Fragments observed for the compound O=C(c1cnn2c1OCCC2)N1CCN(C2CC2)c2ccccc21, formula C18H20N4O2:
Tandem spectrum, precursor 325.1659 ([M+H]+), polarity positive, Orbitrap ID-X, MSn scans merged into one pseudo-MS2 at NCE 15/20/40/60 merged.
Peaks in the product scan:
Strong (above 30% of base peak): m/z 151.0501; 123.0187
Medium (5-30%): m/z 55.0290; 325.1655
